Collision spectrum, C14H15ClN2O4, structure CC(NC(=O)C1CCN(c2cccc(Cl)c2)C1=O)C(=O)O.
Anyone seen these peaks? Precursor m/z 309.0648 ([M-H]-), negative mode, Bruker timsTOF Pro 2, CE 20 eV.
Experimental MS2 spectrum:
Large, >30%	88.040,114.019,309.064
Medium, 5-30%	194.038,265.074
Ion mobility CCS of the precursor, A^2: 171.5
